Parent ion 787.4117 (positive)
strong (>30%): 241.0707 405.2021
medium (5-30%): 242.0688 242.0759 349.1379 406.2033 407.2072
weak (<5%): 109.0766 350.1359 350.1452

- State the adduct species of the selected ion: [2M+Na]+
- Assigned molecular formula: C20H26N6O2
- Which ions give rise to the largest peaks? 405.2021 C20H26N6NaO2+, 241.0707 C10H10N4NaO2+, 109.0766 C6H9N2+
- Can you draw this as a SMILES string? Cc1nn(C(C)(C)C)cc1C(C)NC(=O)CCc1nc(-c2ccccn2)no1
- Instrument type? Bruker timsTOF Pro 2
- CE: 60 eV
- Collision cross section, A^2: 269.6
